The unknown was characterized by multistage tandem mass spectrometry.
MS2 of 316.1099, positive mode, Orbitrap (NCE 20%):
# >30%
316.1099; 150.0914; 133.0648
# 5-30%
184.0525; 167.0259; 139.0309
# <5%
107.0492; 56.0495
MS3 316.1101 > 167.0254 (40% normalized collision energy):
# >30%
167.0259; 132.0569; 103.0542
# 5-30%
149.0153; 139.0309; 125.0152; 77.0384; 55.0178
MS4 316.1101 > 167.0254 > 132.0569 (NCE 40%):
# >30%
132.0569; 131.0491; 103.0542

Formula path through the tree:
C18H19ClNO2+ -(C9H11NO)-> C9H8ClO+ -(Cl)-> C9H8O+
- What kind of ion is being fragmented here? [M+H]+
- Formula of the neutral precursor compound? C18H18ClNO2
- 2D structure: O=C(CCc1cccc(Cl)c1)NCC1COc2ccccc21
